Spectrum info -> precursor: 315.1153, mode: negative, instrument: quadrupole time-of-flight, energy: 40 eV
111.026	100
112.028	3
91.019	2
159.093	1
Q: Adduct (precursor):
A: [M-H]-
Q: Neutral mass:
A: 316.1223
Q: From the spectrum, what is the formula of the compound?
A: C17H17FN2O3
Q: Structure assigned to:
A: 6-[4-(4-fluorophenoxy)piperidin-1-yl]pyridine-3-carboxylic acid
Q: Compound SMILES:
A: O=C(O)c1ccc(N2CCC(Oc3ccc(F)cc3)CC2)nc1
